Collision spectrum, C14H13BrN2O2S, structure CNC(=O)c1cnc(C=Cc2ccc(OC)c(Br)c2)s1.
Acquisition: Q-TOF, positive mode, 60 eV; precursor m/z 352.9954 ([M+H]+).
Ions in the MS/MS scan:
• 116.0502 : 6
• 130.0664 : 10
• 147.0272 : 5
• 158.0616 : 3
• 172.0221 : 4
• 173.0303 : 90
• 174.0381 : 100
• 186.0375 : 4 "C11H8NS+"
• 200.0164 : 2
• 201.0251 : 29
• 202.0313 : 16
• 216.0483 : 37 "C12H10NOS+"
• 230.0499 : 4 "C12H10N2OS+"
• 231.0565 : 4
• 251.9482 : 2 "C10H7BrNS+"
• 279.9418 : 6 "C11H7BrNOS+"
Collision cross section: 179.6
